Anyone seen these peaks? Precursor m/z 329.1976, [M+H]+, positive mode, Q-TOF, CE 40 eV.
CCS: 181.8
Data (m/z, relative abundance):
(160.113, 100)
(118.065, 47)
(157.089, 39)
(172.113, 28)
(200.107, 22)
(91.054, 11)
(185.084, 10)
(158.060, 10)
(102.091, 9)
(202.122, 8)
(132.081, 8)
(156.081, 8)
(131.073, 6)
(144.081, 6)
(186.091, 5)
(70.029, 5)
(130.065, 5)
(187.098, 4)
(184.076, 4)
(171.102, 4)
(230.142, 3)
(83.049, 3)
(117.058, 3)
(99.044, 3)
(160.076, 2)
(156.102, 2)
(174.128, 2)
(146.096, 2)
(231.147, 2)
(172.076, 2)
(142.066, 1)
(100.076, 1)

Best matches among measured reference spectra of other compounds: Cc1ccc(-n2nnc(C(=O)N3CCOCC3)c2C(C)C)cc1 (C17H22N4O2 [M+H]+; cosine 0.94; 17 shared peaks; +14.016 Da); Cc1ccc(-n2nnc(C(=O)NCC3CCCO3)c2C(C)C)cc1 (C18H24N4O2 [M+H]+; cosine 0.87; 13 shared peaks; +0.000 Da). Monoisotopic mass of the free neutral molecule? 328.1899. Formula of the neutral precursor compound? C18H24N4O2. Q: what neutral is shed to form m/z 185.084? C8H16O2. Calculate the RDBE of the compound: 9. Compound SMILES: Cc1ccc(-n2nnc(C(=O)N3CCOC(C)C3)c2C(C)C)cc1. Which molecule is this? 2-methyl-4-[1-(4-methylphenyl)-5-(propan-2-yl)-1H-1,2,3-triazole-4-carbonyl]morpholine.
